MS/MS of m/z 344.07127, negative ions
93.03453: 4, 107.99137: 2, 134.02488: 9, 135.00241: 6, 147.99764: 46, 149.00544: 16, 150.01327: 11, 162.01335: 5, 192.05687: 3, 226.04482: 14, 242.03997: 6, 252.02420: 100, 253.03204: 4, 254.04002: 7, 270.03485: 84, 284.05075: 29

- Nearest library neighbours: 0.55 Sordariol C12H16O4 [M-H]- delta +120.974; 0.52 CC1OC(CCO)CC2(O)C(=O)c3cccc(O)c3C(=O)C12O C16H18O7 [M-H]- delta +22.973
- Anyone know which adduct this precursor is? [M-H]-
- Top-ranked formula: C16H15N3O4S
- Connectivity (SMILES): c1(C(=O)O)csc2c(NCc3ccc(OC)cc3OC)ncnc12
- MS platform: Orbitrap ID-X
- Collision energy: NCE 60
